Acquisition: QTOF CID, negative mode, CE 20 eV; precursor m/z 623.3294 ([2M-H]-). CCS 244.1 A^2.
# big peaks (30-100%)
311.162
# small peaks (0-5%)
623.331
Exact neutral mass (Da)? 312.1685
What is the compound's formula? C15H24N2O5
Determine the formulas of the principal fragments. 311.162 C15H23N2O5-
